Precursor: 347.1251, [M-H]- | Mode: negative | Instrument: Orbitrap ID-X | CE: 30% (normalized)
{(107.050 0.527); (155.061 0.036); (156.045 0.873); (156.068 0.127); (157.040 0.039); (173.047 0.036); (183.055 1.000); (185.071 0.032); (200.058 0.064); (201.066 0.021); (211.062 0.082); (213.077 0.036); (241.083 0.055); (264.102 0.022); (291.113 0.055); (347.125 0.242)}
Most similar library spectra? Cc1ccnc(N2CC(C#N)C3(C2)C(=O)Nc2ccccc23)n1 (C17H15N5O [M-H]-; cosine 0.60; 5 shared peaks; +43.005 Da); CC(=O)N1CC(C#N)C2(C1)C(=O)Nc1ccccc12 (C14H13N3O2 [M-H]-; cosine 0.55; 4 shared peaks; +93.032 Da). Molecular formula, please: C18H16N6O2. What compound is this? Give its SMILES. CC1=C(C(=O)OCc2ccccc2)C(c2ccccn2)n2nnnc2N1.
